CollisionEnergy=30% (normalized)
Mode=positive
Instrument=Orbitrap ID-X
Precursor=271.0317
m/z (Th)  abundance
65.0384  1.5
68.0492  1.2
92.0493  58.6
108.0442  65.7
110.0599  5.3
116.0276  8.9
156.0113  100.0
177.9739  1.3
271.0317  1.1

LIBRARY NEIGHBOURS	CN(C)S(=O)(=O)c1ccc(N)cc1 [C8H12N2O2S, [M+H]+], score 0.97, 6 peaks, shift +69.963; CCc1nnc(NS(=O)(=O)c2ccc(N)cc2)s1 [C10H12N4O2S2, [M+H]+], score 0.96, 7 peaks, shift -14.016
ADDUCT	[M+H]+
NEUTRAL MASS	270.0245
CANDIDATE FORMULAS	C9H10N4O2S2 (-0.3 ppm), C9H16ClO3PS (-0.8 ppm), C8H12ClFN2O3S (+1.1 ppm); 23 CHNOPSFCl formulas within 5 ppm
FORMULA	C9H10N4O2S2
PRECURSOR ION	C9H11N4O2S2+
CLASS	Benzene and substituted derivatives / Benzenesulfonamides
GROUPS	aniline nitrogen; sulfonamide; benzene ring
SMILES	c1(C)nnc(NS(=O)(=O)c2ccc(N)cc2)s1
NAME	sulfamethizole
